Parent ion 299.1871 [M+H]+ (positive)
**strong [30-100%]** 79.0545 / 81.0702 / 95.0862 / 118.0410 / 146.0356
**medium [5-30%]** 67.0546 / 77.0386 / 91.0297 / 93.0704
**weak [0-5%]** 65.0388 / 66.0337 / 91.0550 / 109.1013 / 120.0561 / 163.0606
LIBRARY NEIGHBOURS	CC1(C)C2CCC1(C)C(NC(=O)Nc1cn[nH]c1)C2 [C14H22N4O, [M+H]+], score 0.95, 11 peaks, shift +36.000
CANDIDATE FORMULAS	C17H22N4O (+1.6 ppm), C15H27N2O2P (-4.0 ppm), C16H27ClN2O (-4.6 ppm); 18 CHNOPSFCl formulas within 10 ppm
FORMULA	C17H22N4O
FRAGMENTS	146.0356 C7H4N3O+; 118.0410 C6H4N3+; 95.0862 C7H11+; 81.0702 C6H9+; 79.0545 C6H7+
SMILES	CC12CCC(CC1NC(=O)c1cn3cccnc3n1)C2(C)C
NAME	N-{1,7,7-trimethylbicyclo[2.2.1]heptan-2-yl}imidazo[1,2-a]pyrimidine-2-carboxamide
INSTRUMENT	Bruker timsTOF Pro 2
COLLISION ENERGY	60 eV
CCS	179.2
